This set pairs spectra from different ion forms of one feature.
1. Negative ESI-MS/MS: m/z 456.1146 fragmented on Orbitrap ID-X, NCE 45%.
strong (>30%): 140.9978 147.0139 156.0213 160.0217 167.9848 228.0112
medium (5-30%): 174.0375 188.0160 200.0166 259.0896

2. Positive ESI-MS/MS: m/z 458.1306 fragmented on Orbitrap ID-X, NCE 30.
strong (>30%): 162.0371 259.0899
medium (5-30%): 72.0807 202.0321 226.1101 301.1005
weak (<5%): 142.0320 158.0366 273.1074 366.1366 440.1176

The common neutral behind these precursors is 457.1219 from 456.1146 as [M-H]-; 457.1233 from 458.1306 as [M+H]+.
formula: C23H24ClN3O3S
fragments: from the [M-H]- precursor, 200.0166 C11H6NOS-; 174.0375 C10H8NS-
smiles: COc1ccc(Cl)cc1NC(=O)CSc1cn(CC(=O)N2CCCC2)c2ccccc12
